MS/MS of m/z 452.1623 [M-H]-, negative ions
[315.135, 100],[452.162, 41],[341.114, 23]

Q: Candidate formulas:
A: C20H20F5N7 (-1.0 ppm), C17H27ClF3N7S (+1.4 ppm), C16H29Cl2F4N5O (+2.3 ppm), C25H20FN7O (-3.9 ppm), C14H34Cl2N5O5P (+4.7 ppm); 112 CHNOPSFCl formulas within 5 ppm
Q: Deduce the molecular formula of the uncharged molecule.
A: C25H20FN7O
Q: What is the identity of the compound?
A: SP-96
Q: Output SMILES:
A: Cn1cc(-c2ccc3c(Nc4cccc(NC(=O)Nc5cccc(F)c5)c4)ncnc3c2)cn1
Q: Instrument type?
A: Orbitrap ID-X
Q: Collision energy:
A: NCE 20%
